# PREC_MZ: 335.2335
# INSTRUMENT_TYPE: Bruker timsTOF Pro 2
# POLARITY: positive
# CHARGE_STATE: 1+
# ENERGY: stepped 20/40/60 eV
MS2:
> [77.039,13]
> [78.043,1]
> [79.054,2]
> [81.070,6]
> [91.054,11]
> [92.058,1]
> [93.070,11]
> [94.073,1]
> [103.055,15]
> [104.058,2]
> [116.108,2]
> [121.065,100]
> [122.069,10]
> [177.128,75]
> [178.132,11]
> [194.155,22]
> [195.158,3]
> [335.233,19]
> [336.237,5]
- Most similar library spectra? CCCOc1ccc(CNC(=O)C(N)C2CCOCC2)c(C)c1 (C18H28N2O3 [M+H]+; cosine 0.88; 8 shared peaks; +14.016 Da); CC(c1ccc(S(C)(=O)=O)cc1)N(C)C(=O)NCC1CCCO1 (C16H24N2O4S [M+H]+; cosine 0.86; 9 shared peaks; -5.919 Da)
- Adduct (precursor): [M+H]+
- Neutral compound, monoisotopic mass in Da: 334.2256
- Molecular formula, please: C19H30N2O3
- For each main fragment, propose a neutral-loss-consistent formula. 194.155 C12H20NO+; 177.128 C12H17O+; 121.065 C8H9O+; 103.055 C8H7+; 77.039 C6H5+
- List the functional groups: alcohol, urea, benzene ring
- What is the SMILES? CC(C)COc1ccc(CCNC(=O)NC2CCC(O)CC2)cc1
